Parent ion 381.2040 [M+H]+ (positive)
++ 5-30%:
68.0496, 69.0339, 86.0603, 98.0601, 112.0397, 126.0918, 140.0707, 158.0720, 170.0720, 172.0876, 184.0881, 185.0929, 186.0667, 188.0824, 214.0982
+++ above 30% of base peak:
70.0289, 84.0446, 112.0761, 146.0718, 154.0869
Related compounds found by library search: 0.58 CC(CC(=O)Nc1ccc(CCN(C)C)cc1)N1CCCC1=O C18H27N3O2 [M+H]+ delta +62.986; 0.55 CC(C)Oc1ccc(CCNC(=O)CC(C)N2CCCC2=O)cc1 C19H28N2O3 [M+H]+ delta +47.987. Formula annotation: C20H24N6O2. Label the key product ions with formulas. 214.0982 C12H12N3O+, 184.0881 C11H10N3+, 154.0869 C8H12NO2+, 146.0718 C8H8N3+, 112.0761 C6H10NO+, 86.0603 C4H8NO+, 84.0446 C4H6NO+, 70.0289 C3H4NO+. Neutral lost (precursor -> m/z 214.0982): C8H13N3O. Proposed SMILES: Cc1nccn1CCCC(=O)N1CCOCC1c1ncnn1-c1ccccc1. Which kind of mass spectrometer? Bruker timsTOF Pro 2. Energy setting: 60 eV. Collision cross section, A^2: 185.7.
